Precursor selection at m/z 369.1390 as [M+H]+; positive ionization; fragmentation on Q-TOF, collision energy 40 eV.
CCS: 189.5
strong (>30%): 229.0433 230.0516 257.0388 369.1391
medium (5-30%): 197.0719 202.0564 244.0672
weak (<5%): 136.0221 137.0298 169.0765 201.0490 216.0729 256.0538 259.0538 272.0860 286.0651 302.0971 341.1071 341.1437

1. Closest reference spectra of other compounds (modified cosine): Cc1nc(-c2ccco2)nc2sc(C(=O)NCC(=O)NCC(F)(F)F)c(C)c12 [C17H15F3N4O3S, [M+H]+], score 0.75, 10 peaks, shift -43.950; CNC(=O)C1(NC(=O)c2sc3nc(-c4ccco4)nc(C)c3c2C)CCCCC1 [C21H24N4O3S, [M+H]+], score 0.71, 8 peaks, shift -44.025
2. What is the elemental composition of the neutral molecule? C19H20N4O2S
3. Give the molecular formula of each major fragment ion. 257.0388 C13H9N2O2S+; 230.0516 C12H10N2OS+; 229.0433 C12H9N2OS+; 202.0564 C11H10N2S+; 201.0490 C11H9N2S+
4. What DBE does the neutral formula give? 12
5. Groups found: amide, nitrile, furan, thiophene, pyrimidine
6. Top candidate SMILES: CCN(CC(C)C#N)C(=O)c1sc2nc(-c3ccco3)nc(C)c2c1C
